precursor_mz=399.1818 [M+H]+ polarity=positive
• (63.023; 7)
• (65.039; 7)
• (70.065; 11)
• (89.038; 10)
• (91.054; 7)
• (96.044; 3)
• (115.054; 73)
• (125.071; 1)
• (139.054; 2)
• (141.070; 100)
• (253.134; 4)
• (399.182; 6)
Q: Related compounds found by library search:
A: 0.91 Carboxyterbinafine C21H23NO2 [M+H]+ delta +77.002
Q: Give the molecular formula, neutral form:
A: C24H22N4O2
Q: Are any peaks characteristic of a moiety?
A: 91.054 = benzyl/tropylium; 70.065 = pyrrolinium (proline/pyrrolidine immonium)
Q: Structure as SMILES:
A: O=C(NCc1cccc2ccccc12)N1CCC(Oc2cnc3ccccc3n2)C1
Q: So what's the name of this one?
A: N-[(naphthalen-1-yl)methyl]-3-(quinoxalin-2-yloxy)pyrrolidine-1-carboxamide
Q: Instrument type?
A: Orbitrap ID-X, MSn scans merged into one pseudo-MS2
Q: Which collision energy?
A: NCE 15/20/40/60 merged
